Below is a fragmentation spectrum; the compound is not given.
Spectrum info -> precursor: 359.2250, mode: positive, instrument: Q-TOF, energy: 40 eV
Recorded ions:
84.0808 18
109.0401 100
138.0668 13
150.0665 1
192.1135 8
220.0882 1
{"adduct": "[M+H]+", "formula": "C20H27FN4O", "groups": "amide; aniline nitrogen; benzene ring; piperidine; pyrazole; aryl fluoride", "smiles": "Cc1cc(C(=O)N2CCC(Nc3ccccc3F)CC2)nn1C(C)(C)C"}
